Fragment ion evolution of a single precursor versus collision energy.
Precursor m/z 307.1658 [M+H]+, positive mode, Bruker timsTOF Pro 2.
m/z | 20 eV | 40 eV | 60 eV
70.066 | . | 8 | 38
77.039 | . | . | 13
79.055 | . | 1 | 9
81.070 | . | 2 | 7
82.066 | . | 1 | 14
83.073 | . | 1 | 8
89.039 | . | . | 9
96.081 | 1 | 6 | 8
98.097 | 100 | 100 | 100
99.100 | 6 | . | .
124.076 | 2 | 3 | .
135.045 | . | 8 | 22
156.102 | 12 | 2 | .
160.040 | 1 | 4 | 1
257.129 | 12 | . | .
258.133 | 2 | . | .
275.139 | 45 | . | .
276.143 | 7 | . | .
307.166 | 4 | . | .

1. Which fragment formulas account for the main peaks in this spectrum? 275.139 C15H19N2O3+, 257.129 C15H17N2O2+, 156.102 C8H14NO2+, 135.045 C8H7O2+, 98.097 C6H12N+, 82.066 C5H8N+, 77.039 C6H5+, 70.066 C4H8N+
2. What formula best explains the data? C16H22N2O4
3. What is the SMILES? N1(C(=O)NCc2cccc(C(=O)O)c2)CCCC(C)(OC)C1
